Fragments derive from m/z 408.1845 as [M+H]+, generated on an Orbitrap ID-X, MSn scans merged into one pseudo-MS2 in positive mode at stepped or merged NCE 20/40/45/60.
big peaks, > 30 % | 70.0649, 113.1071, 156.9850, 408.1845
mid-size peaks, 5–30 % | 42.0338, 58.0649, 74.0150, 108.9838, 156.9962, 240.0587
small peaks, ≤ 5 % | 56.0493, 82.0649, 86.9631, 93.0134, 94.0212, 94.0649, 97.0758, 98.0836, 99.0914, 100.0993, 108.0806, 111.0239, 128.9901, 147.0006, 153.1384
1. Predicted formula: C21H27ClFN3O2
2. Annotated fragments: 156.9850 C7H3ClFO+, 113.1071 C6H13N2+, 108.9838 C6H2Cl+, 70.0649 C4H8N+, 58.0649 C3H8N+
3. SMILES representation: CN1CCN(CC#CCOC2CCN(C(=O)c3c(F)cccc3Cl)CC2)CC1
4. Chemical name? 1-(4-{[1-(2-chloro-6-fluorobenzoyl)piperidin-4-yl]oxy}but-2-yn-1-yl)-4-methylpiperazine
